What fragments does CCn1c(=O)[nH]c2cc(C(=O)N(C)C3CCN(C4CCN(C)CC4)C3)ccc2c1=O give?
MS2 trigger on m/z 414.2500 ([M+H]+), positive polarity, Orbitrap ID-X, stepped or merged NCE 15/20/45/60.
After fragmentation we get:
strong (>30%): 414.2496 [C22H32N5O3+] 98.0960 [C6H12N+] 70.0648 [C4H8N+] 55.0540 [C4H7+]
medium (5-30%): 96.0805 [C6H10N+] 44.0493 [C2H6N+]
weak (<5%): 83.0726 [C5H9N+] 69.0696 [C5H9+] 42.0337 [C2H4N+]
